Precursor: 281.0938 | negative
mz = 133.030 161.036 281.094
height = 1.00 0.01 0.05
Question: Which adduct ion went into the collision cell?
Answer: [M-H]-
Question: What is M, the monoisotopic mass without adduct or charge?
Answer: 282.1004
Question: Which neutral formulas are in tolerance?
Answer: C10H20Cl2N4O (-1.2 ppm), C16H14N2O3 (+2.2 ppm), C13H21ClF2S (-3.5 ppm), C14H19O4P (-3.6 ppm); 15 CHNOPSFCl formulas within 5 ppm
Question: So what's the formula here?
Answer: C16H14N2O3
Question: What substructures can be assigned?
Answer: amide, benzene ring
Question: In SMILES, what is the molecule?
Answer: NC(=O)c1cccc(NC(=O)C2COc3ccccc32)c1
Question: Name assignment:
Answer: N-(3-carbamoylphenyl)-2,3-dihydro-1-benzofuran-3-carboxamide
Question: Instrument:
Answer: Orbitrap ID-X
Question: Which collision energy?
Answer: 20% (normalized)
